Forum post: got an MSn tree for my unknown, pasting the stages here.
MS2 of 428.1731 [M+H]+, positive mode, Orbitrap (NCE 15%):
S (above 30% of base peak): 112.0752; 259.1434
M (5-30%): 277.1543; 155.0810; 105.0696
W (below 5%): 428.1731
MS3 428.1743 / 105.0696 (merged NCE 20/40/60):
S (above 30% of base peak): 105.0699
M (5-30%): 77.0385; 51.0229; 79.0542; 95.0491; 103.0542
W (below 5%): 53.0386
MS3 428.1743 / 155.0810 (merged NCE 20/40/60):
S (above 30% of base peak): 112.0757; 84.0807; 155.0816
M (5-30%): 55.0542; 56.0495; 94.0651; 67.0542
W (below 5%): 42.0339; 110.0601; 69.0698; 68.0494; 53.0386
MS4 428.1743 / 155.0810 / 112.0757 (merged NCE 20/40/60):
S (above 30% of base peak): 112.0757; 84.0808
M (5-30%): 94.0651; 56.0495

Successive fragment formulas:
C23H27ClN3O3+, minus C15H18ClN3O3 gives C8H9+
C23H27ClN3O3+, minus C16H16ClNO gives C7H11N2O2+, minus CHNO gives C6H10NO+
- Give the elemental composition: C23H26ClN3O3
- Class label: Benzoxazines
- Output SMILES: CC(NC(=O)C1CCN(C(=O)N2CCOc3ccc(Cl)cc32)CC1)c1ccccc1
- Which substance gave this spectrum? 1-(6-CHLORO-3,4-DIHYDRO-2H-1,4-BENZOXAZINE-4-CARBONYL)-N-(1-PHENYLETHYL)PIPERIDINE-4-CARBOXAMIDE
